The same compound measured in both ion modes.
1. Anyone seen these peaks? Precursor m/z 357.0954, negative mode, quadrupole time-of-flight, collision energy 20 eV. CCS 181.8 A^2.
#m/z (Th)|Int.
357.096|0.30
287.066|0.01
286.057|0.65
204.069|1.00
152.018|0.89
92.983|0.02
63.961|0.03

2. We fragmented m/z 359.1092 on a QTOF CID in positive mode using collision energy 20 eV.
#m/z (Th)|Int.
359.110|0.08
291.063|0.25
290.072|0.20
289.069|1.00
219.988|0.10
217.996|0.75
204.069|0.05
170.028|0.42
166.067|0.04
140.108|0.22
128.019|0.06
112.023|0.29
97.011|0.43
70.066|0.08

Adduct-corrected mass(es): 358.1027 from 357.0954 as [M-H]-, 358.1019 from 359.1092 as [M+H]+.
formula	C15H22N2O4S2
fragments	from the [M-H]- precursor, 286.057 C12H16NO3S2-, 204.069 C8H14NO3S-, 152.018 C7H6NOS-, 63.961 O2S-
smiles	C1COCC1CN(C1CC1)S(=O)(=O)c1ccc(CNC(C)=O)s1
